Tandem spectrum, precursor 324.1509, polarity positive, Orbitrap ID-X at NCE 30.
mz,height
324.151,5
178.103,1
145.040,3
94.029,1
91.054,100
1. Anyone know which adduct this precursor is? [M+H]+
2. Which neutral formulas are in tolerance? C19H18FN3O (+0.7 ppm), C11H19F6N3O (+1.2 ppm), C9H16F3N9O (+2.0 ppm); 19 CHNOPSFCl formulas within 5 ppm
3. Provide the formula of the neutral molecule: C19H18FN3O
4. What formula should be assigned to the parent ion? C19H19FN3O+
5. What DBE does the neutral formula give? 12
6. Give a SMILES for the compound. FC1(c2nc(-c3ccccc3)no2)CCN(Cc2ccccc2)C1
